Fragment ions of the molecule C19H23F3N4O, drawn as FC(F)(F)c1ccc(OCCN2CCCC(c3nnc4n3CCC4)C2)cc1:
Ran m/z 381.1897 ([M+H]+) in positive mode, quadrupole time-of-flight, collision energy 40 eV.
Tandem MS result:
big peaks (>30%): [219.162; 232.095 [C11H13F3NO+]]
mid-size peaks (5-30%): [176.119; 164.119; 136.088; 381.190 [C19H24F3N4O+]; 162.104; 258.111 [C13H15F3NO+]; 110.097 [C7H12N+]]
small peaks (<5%): [189.053 [C9H8F3O+]; 272.125; 110.072 [C5H8N3+]; 379.176]
